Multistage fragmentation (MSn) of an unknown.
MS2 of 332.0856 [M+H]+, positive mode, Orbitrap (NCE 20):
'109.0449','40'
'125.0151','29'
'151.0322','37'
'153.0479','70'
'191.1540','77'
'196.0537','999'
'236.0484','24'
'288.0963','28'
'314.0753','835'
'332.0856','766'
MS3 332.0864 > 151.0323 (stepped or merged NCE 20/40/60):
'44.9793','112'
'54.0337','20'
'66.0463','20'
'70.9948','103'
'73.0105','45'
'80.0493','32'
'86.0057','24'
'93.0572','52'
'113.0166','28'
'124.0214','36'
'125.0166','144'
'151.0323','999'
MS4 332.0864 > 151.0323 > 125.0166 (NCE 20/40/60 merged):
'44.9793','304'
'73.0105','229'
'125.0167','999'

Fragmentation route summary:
C16H15FN3O2S+ -(C9H8FNO2)-> C7H7N2S+ -(C2H2)-> C5H5N2S+
- Formula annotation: C16H14FN3O2S
- Putative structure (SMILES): Cc1nc2scc(C)n2c(=O)c1NC(=O)Cc1ccc(F)cc1
